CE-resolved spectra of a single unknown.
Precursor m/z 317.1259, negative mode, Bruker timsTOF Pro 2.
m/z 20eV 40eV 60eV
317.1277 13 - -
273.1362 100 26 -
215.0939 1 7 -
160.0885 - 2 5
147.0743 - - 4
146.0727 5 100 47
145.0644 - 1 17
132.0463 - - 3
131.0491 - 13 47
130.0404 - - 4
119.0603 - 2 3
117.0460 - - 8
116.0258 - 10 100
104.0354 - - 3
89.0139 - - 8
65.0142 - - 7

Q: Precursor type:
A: [M-H]-
Q: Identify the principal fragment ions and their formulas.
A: 273.1362 C14H17N4O2-; 146.0727 C8H8N3-
Q: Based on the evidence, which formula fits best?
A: C15H18N4O4
Q: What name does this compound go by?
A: 2-(4-{1,6-dimethyl-1H-pyrazolo[3,4-b]pyridine-4-carbonyl}morpholin-3-yl)acetic acid
Q: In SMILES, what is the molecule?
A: Cc1cc(C(=O)N2CCOCC2CC(=O)O)c2cnn(C)c2n1
